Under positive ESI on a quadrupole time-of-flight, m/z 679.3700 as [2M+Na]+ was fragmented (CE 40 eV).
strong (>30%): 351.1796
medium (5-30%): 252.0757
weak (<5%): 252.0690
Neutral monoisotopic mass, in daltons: 328.1899. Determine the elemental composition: C18H24N4O2. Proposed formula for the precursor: C36H48N8NaO4+. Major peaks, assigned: 351.1796 C18H24N4NaO2+; 252.0757 C14H10N3O2+. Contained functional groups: methoxy; urea; benzene ring; pyrrolidine; pyrazole. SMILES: COc1ccc(Cn2ccc(NC(=O)N3CCCC3(C)C)n2)cc1. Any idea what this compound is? N-{1-[(4-methoxyphenyl)methyl]-1H-pyrazol-3-yl}-2,2-dimethylpyrrolidine-1-carboxamide.
